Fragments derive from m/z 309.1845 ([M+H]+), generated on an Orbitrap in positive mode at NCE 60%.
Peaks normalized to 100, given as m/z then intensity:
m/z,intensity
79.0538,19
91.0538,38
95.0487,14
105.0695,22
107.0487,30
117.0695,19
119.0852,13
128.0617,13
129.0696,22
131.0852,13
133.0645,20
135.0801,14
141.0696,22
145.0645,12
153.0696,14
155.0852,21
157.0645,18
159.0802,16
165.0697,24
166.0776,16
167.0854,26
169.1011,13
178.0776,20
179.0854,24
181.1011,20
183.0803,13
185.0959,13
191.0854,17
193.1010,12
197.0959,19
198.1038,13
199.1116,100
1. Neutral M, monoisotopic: 308.1776
2. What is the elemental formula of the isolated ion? C21H25O2+
3. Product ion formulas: 199.1116 C14H15O+, 107.0487 C7H7O+, 91.0538 C7H7+
4. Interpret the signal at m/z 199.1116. C14H15O+
5. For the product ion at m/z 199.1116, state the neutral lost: C7H10O
6. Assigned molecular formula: C21H24O2
7. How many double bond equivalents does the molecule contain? 10
8. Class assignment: Estrane steroids
9. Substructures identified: ketone, alcohol, alkyne, steroid-type tetracycle
10. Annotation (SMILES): C#CC1(O)CCC2C3CCC4=CC(=O)CCC4=C3C=CC21CC
11. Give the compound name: Gestrinone
